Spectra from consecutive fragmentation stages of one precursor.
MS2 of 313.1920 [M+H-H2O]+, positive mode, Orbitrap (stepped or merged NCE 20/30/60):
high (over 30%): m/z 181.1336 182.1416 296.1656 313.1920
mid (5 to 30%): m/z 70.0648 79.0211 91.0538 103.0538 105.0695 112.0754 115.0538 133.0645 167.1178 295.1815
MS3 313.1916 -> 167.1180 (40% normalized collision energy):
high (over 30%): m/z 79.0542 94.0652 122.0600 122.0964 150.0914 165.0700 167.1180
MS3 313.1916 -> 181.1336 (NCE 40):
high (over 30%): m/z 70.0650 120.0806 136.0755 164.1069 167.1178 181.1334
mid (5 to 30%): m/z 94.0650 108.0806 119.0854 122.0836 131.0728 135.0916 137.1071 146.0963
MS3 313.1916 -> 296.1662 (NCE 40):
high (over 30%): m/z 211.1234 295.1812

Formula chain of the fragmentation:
C19H25N2O2+ -(C10H10O)-> C9H15N2O+
C19H25N2O2+ -(C9H8O)-> C10H17N2O+
C19H25N2O2+ -(H3N)-> C19H22NO2+
{"formula": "C19H26N2O3", "smiles": "c1ccc2c(c1)C(NC(=O)C1(N)C3CCCOC3C1(C)C)C(O)C2"}
